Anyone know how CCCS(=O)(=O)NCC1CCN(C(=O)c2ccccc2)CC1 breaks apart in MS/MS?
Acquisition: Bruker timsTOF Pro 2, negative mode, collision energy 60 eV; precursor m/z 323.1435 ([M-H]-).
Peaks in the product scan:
tall [30-100%]	63.962, 64.970, 78.973, 79.982
medium [5-30%]	91.981, 111.092, 122.030
short [0-5%]	107.016, 119.050, 120.045
CCS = 185.1
